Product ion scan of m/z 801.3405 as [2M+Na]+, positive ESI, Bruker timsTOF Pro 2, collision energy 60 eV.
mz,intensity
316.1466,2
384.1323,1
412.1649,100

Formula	C20H24FN3O4
